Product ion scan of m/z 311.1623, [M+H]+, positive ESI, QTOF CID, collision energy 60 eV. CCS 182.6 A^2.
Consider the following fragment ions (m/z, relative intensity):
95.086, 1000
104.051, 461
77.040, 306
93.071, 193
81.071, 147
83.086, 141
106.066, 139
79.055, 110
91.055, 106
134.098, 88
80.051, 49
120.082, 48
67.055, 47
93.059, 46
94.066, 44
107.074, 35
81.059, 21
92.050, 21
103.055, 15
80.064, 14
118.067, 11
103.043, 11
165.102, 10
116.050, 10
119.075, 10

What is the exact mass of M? 310.1542. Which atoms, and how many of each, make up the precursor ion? C16H19N6O+. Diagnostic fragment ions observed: 77.040 = phenyl. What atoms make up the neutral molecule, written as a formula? C16H18N6O. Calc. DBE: 11. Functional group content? benzene ring. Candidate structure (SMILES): c1ccc(-c2nnn(Cc3noc(C4CCCCC4)n3)n2)cc1. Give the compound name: 2-[(5-cyclohexyl-1,2,4-oxadiazol-3-yl)methyl]-5-phenyl-2H-1,2,3,4-tetrazole.
